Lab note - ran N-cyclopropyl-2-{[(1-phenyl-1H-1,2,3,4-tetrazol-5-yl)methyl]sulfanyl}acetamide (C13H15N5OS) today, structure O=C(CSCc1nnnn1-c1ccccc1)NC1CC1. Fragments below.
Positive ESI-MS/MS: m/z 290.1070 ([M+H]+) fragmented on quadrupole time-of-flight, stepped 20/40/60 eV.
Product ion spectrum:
[70.0648,75.0] [77.0383,20.4] [92.0497,9.1] [104.0498,22.6] [119.0605,29.8] [131.0606,100.0] [132.0682,82.6] [144.0481,73.6] [148.0219,15.7] [163.0329,39.5] [177.0478,9.2] [233.0496,22.6]
CCS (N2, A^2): 167.2
